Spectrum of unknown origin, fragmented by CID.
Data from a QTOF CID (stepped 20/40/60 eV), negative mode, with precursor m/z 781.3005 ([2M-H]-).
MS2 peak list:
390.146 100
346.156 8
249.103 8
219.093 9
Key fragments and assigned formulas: 390.146 C22H20N3O4-, 346.156 C21H20N3O2-, 249.103 C16H13N2O-, 219.093 C15H11N2-. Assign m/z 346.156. C21H20N3O2-. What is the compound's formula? C22H21N3O4. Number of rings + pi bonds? 14. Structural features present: carboxylic acid; amide; methoxy; benzene ring; pyrrolidine; pyrazole. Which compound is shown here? 1-[3-(3-methoxyphenyl)-1-phenyl-1H-pyrazole-4-carbonyl]pyrrolidine-3-carboxylic acid. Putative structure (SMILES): COc1cccc(-c2nn(-c3ccccc3)cc2C(=O)N2CCC(C(=O)O)C2)c1.
